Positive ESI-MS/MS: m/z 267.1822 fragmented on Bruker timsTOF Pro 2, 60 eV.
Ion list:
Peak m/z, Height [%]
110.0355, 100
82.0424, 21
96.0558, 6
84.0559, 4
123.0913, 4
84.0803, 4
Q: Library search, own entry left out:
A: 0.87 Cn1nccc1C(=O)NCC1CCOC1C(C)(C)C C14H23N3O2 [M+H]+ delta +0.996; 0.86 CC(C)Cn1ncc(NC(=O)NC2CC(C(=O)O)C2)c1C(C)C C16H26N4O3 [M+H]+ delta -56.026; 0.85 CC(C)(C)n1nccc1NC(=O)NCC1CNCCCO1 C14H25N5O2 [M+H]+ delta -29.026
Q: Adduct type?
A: [M+H]+
Q: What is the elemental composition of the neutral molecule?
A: C13H22N4O2
Q: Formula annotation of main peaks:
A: 123.0913 C7H11N2+; 110.0355 C4H4N3O+; 96.0558 C4H6N3+; 84.0803 C5H10N+; 84.0559 C3H6N3+
Q: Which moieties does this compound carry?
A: urea; pyrazole
Q: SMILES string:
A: CC(C)Cn1cc(NC(=O)NC2CCOCC2)cn1
